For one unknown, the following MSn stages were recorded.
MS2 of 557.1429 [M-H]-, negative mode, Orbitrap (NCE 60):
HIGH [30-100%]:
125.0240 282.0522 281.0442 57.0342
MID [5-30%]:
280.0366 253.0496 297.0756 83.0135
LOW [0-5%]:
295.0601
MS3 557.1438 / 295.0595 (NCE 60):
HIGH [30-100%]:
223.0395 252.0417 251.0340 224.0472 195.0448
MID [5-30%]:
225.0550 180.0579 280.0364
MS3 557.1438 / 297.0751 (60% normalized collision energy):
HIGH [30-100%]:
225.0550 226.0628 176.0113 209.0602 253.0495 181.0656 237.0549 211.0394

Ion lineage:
C31H25O10-, minus C14H14O5 gives C17H11O5-
C31H25O10-, minus C14H12O5 gives C17H13O5-
Formula: C31H26O10
Class: Isoflavonoids / Pyranoisoflavonoids
Smiles: COc1ccc(C2Oc3cc(O)cc(O)c3C(=O)C2c2c(O)cc3c(c2O)CC(O)C(c2ccc(O)cc2)O3)cc1
